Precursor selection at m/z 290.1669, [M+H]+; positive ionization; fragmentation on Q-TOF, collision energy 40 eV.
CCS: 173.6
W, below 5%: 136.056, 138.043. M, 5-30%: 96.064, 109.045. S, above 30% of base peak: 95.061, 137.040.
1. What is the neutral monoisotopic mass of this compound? 289.1590
2. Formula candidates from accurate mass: C16H20FN3O (+2.0 ppm), C16H23N3S (-5.7 ppm), C13H24FN3OS (-9.6 ppm); 13 CHNOPSFCl formulas within 10 ppm
3. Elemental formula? C16H20FN3O
4. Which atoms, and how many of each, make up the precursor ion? C16H21FN3O+
5. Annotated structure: CCCN(Cc1cnn(C)c1)C(=O)c1cccc(C)c1F
